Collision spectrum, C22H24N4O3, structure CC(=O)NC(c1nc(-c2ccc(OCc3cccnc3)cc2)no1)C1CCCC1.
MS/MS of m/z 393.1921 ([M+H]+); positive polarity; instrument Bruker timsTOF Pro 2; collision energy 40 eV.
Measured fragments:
strong (over 30%) at m/z 93.058, 98.097.
medium (5 to 30%) at m/z 81.070, 92.050, 140.107.
weak (up to 5%) at m/z 79.055, 226.098, 259.132.
Collision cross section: 192.2
